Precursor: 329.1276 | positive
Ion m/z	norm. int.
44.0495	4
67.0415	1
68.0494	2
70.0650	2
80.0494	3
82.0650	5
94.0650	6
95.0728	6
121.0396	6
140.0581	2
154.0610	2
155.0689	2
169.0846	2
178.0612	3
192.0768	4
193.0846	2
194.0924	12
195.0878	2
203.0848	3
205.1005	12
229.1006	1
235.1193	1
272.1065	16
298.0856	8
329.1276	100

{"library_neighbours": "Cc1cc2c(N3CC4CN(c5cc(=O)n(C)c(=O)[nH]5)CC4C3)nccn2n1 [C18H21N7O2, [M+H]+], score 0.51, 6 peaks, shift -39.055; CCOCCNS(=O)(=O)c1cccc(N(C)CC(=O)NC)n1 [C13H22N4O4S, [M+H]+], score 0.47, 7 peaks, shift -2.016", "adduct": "[M+H]+", "candidate_formulas": "C13H20N4O4S (-0.6 ppm), C14H21FN4S2 (+3.5 ppm), C14H21N2O5P (+4.6 ppm); 30 CHNOPSFCl formulas within 5 ppm", "formula": "C13H20N4O4S", "smiles": "CCS(=O)(=O)N1CC2CN(c3cc(=O)n(C)c(=O)[nH]3)CC2C1", "instrument": "Orbitrap ID-X, MSn scans merged into one pseudo-MS2", "collision_energy": "NCE 20/40/45/60 merged"}
